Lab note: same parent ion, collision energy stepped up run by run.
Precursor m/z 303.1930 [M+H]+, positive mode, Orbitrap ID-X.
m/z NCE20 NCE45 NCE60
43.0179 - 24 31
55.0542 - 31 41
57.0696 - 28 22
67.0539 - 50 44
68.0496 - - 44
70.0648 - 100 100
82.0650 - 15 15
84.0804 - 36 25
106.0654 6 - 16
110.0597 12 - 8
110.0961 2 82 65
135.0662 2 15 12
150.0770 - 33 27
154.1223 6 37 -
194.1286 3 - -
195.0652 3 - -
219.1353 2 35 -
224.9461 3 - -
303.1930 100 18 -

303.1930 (C15H23N6O+) dominates at low energy and 70.0648 (C4H8N+) at high energy.
- Major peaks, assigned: 219.1353 C10H15N6+; 154.1223 C9H16NO+; 150.0770 C6H8N5+; 135.0662 C6H7N4+; 110.0961 C7H12N+; 110.0597 C6H8NO+; 106.0654 C7H8N+; 84.0804 C5H10N+
- What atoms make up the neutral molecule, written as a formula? C15H22N6O
- Enter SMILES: Cc1cc(NC2CCN(C3CCOCC3)C2)n2ncnc2n1
